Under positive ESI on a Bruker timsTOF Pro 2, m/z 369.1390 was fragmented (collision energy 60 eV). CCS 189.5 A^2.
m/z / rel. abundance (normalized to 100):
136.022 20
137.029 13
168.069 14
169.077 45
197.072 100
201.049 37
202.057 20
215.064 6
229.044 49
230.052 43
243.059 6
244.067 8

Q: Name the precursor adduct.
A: [M+H]+
Q: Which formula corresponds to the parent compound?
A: C19H20N4O2S
Q: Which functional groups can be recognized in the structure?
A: amide; nitrile; furan; thiophene; pyrimidine
Q: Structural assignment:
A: CCN(CC(C)C#N)C(=O)c1sc2nc(-c3ccco3)nc(C)c2c1C
